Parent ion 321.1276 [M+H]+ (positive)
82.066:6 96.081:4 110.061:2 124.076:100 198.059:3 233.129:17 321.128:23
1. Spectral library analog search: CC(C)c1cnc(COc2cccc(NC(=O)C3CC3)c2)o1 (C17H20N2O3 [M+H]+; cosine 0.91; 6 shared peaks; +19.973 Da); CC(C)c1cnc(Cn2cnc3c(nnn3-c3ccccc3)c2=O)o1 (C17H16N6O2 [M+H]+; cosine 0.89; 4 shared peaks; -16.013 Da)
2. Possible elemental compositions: C16H17F5O (+1.1 ppm), C16H20N2O3S (+2.7 ppm), C16H23ClF2S (+8.2 ppm), C13H21F5OS (-9.4 ppm); 56 CHNOPSFCl formulas within 10 ppm
3. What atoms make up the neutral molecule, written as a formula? C16H20N2O3S
4. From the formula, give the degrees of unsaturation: 8
5. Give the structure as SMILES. CSCC(=O)Nc1ccc(OCc2ncc(C(C)C)o2)cc1
6. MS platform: Bruker timsTOF Pro 2
7. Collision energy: 20 eV
8. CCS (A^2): 183.2
